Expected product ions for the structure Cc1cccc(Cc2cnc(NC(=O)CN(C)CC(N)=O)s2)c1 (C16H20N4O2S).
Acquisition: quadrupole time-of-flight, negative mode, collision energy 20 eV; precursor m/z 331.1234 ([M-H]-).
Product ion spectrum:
mz & int \\
203.0654 & 999 \\
127.0517 & 288 \\
331.1233 & 118 \\
97.9948 & 90 \\
176.0539 & 28 \\
